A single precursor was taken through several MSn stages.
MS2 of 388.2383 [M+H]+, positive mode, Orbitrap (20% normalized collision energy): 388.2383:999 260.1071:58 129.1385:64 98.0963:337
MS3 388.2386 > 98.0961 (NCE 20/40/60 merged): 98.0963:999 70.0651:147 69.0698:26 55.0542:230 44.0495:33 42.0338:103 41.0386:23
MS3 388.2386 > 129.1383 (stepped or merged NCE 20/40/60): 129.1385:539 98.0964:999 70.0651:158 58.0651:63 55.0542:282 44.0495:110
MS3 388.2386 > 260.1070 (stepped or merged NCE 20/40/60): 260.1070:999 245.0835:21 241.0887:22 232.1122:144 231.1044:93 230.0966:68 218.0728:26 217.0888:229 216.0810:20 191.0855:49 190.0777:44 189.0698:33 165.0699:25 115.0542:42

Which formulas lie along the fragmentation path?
C25H30N3O+ -(C19H18N2O)-> C6H12N+
C25H30N3O+ -(C18H13NO)-> C7H17N2+
C25H30N3O+ -(C7H16N2)-> C18H14NO+
Formula: C25H29N3O
Smiles: Cc1nc2ccccc2c(-c2ccccc2)c1CC(=O)N(C)C1CCN(C)CC1
